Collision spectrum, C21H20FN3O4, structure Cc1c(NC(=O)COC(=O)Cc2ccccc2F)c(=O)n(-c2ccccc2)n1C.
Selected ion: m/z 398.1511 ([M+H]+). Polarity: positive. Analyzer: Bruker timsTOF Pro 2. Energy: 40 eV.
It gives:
109.0447;1.000 244.1089;0.943 202.0980;0.822 214.0981;0.738 204.1135;0.596 216.1134;0.512 175.0872;0.220 123.0555;0.185 147.0919;0.164 187.0863;0.144 159.0920;0.134 262.1194;0.128 83.0608;0.116 104.0498;0.115 94.0654;0.088
